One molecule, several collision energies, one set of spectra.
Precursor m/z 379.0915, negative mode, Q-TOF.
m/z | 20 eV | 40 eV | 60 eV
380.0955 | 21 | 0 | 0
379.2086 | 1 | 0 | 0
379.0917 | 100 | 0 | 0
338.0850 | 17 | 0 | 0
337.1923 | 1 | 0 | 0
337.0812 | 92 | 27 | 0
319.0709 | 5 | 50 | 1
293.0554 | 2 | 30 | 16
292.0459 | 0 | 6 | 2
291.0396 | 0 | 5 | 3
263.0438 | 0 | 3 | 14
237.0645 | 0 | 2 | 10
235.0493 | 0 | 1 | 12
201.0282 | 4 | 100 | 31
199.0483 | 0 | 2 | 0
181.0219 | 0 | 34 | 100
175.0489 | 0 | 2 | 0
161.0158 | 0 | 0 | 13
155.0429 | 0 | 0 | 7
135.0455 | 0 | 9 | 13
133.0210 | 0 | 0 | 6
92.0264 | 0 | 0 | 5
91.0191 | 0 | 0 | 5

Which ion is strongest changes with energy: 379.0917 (C18H14F3N2O4-) at the low end, 181.0219 (C8H3F2N2O-) at the high end.
Ion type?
[M-H]-
What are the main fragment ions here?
337.0812 C16H12F3N2O3-; 319.0709 C16H10F3N2O2-; 293.0554 C14H8F3N2O2-; 263.0438 C13H6F3N2O-; 201.0282 C8H4F3N2O-; 181.0219 C8H3F2N2O-; 135.0455 C8H7O2-
What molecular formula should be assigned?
C18H15F3N2O4
Canonical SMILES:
CC(=O)Nc1ccc(C(F)(F)F)cc1NC(=O)c1cccc2c1OCCO2
